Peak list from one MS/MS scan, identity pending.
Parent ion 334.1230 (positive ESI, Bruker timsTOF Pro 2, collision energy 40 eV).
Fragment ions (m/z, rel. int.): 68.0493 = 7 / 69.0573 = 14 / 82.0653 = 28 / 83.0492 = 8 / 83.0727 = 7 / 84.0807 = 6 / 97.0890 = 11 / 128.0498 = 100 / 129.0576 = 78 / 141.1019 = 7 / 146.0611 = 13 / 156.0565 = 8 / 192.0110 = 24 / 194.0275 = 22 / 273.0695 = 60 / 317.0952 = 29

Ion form [M+H]+; neutral M computed as 334.1230 - 1.0073 = 333.1157.
Of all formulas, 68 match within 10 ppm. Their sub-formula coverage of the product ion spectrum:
C11H14F3N7O2 -1.2 ppm, 95%
C14H13F2N7O +2.3 ppm, 100%
C16H19N3O3S +3.0 ppm, 100%
C18H17F2NO3 -5.8 ppm, 93%
Tie-break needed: C16H19N3O3S = C14H13F2N7O on fragment coverage. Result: C16H19N3O3S (+3.0 ppm, RDBE 9).
Proposed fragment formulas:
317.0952 C16H17N2O3S+, loss of ammonia (H3N)
273.0695 C14H13N2O2S+, loss of C2H7NO
194.0275 C9H8NO2S+, loss of C7H12N2O
192.0110 C9H6NO2S+, loss of C7H14N2O
129.0576 C9H7N+, loss of C7H13N2O3S
128.0498 C9H6N+, loss of C7H14N2O3S
82.0653 C5H8N+, loss of C11H12N2O3S
Output: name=2-[1-(isoquinoline-8-sulfonyl)piperidin-4-yl]acetamide; formula=C16H19N3O3S; smiles=NC(=O)CC1CCN(S(=O)(=O)c2cccc3ccncc23)CC1
